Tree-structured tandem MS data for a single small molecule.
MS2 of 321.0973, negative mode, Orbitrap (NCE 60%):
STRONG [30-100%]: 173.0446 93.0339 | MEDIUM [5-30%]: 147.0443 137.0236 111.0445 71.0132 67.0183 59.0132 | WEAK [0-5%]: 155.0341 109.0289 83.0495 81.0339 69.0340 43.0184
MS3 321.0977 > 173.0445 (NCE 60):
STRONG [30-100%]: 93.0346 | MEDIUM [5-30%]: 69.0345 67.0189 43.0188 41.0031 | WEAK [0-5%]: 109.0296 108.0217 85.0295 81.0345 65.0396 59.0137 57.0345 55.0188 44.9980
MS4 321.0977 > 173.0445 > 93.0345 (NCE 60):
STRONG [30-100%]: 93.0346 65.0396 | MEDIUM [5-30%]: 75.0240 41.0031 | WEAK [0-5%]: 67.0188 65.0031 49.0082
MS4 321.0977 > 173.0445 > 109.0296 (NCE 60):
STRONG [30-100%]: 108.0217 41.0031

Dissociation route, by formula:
C16H17O7- -(C9H8O2)-> C7H9O5- -(CH4O4)-> C6H5O-
C16H17O7- -(C9H8O2)-> C7H9O5- -(CH4O3)-> C6H5O2-
Q: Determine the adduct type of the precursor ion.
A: [M-H]-
Q: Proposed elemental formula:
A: C16H18O7
Q: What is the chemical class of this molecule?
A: Organooxygen compounds
Q: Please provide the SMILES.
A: O=C(C=Cc1ccccc1)OC1C(O)CC(O)(C(=O)O)CC1O
Q: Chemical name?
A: 4-O-Cinnamoylquinic acid
